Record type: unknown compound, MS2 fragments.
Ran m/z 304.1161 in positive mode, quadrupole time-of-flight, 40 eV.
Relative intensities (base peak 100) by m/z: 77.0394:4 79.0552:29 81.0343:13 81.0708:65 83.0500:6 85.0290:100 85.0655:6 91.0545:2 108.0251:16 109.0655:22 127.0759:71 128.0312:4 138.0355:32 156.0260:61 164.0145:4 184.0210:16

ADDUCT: [M+H]+
PRECURSOR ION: C14H17F3NO3+
FORMULA: C14H16F3NO3
GROUPS: amide; benzene ring; aryl fluoride
SMILES: O=C(CCC1CCCO1)Nc1ccc(F)cc1OC(F)F
